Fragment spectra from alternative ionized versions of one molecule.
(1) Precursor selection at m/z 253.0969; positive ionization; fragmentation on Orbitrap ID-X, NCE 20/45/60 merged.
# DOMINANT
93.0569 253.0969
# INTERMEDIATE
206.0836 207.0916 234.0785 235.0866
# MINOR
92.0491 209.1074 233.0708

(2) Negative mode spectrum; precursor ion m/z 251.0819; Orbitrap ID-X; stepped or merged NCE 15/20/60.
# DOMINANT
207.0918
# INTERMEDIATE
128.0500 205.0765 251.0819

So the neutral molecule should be 252.0896 from 253.0969 as [M+H]+, 252.0892 from 251.0819 as [M-H]-.
Formula: C15H12N2O2
Fragments: from the [M+H]+ precursor, 235.0866 C15H11N2O+; 234.0785 C15H10N2O+; 207.0916 C14H11N2+; 206.0836 C14H10N2+; 93.0569 C6H7N+
Smiles: O=C(O)c1cc2ccccc2n1Cc1ccncc1
